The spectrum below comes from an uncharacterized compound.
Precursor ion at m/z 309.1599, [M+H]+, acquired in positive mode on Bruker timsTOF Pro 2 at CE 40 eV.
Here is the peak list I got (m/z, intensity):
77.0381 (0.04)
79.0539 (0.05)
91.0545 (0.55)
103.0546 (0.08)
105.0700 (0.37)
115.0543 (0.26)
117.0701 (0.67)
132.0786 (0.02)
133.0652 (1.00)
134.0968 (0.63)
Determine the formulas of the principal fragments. 134.0968 C9H12N+, 133.0652 C9H9O+, 117.0701 C9H9+, 105.0700 C8H9+, 91.0545 C7H7+. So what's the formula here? C19H20N2O2. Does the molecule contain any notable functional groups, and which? alcohol; urea; benzene ring. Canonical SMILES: O=C(NC1CC1c1ccccc1)NC1c2ccccc2CC1O.
